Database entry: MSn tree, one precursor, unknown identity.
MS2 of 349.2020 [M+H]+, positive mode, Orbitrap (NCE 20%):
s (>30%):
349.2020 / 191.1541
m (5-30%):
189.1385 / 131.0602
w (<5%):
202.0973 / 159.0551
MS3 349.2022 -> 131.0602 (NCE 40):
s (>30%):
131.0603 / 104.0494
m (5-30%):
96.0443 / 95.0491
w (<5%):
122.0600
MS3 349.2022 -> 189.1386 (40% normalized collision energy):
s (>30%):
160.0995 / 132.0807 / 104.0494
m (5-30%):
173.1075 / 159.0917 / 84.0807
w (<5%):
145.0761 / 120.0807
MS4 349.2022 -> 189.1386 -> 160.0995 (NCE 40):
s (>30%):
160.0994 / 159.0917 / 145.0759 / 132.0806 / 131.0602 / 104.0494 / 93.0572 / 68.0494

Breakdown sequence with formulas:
C21H25N4O+ -(C13H18N2O)-> C8H7N2+
C21H25N4O+ -(C9H8N2O)-> C12H17N2+ -(C2H5)-> C10H12N2+
Q: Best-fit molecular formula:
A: C21H24N4O
Q: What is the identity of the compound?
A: 1-(2-ethyl-4-phenylpiperazin-1-yl)-2-{1H-pyrrolo[2,3-b]pyridin-3-yl}ethan-1-one
Q: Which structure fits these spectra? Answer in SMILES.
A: CCC1CN(c2ccccc2)CCN1C(=O)Cc1c[nH]c2ncccc12
